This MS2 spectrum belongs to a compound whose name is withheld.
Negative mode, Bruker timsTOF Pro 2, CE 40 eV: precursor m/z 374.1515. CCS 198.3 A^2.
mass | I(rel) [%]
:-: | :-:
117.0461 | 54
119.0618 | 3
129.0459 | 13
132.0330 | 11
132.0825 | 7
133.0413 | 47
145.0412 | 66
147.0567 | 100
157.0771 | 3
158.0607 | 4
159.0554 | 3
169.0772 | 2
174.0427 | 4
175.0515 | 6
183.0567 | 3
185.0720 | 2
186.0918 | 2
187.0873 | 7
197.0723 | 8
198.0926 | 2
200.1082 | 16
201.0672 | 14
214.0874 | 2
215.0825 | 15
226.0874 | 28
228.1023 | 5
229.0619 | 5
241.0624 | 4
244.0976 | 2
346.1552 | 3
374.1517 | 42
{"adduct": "[M-H]-", "formula": "C22H21N3O3", "smiles": "O=C1CN(C(=O)C2CC(=O)N(c3ccc4c(c3)CCC4)C2)c2ccccc2N1"}
